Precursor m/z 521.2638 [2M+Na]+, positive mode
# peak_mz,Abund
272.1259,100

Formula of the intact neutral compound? C14H19NO3
For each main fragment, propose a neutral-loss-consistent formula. 272.1259 C14H19NNaO3+
Which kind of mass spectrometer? Bruker timsTOF Pro 2
Collision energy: 20 eV
CCS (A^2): 232.2
